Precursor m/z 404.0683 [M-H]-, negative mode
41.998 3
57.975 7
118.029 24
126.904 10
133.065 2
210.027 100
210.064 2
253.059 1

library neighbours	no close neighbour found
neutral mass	405.0759
formula	C19H14F3N3O2S
precursor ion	C19H13F3N3O2S-
groups	lactam; phenol; aniline nitrogen; nitrile; benzene ring; trifluoromethyl
smiles	N1(c2ccc(O)cc2)C(=S)N(c2ccc(C#N)c(C(F)(F)F)c2)C(=O)C1(C)C
instrument	Orbitrap ID-X
collision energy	60% (normalized)
